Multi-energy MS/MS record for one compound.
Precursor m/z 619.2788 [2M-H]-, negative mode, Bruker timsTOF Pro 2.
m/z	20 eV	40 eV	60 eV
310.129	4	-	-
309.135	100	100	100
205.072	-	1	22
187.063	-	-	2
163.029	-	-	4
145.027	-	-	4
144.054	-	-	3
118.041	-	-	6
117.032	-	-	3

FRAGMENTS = 309.135 C17H17N4O2-, 205.072 C9H9N4O2-
FORMULA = C17H18N4O2
SMILES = [nH]1cnc2ccc(C(=O)N(CCO)CCc3ccccc3)nc12
